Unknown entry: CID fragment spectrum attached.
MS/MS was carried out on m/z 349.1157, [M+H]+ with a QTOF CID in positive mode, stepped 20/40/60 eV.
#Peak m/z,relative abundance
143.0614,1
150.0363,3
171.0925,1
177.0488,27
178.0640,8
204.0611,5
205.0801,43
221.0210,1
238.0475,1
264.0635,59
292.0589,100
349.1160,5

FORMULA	C16H20N4OS2
SMILES	CC(Sc1nc(N)c2c3c(sc2n1)CCCC3)C(=O)NC1CC1
